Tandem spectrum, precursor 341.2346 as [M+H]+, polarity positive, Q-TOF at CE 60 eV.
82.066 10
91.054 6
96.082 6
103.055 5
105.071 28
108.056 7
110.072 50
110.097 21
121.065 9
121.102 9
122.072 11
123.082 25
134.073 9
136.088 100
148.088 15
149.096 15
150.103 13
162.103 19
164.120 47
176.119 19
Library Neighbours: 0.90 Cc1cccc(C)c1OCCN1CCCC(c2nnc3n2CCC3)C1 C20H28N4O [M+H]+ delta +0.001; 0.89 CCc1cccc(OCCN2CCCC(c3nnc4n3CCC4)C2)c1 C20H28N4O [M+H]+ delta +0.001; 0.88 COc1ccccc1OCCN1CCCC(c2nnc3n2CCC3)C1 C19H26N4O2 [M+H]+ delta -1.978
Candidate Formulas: C20H28N4O (+3.0 ppm), C12H32N6O3S (+4.9 ppm), C19H32O5 (+6.9 ppm), C17H32N4OS (-6.9 ppm); 20 CHNOPSFCl formulas within 10 ppm
Formula: C20H28N4O
Smiles: Cc1ccc(C)c(OCCN2CCCC(c3nnc4n3CCC4)C2)c1
Name: 1-[2-(2,5-dimethylphenoxy)ethyl]-3-{5H,6H,7H-pyrrolo[2,1-c][1,2,4]triazol-3-yl}piperidine
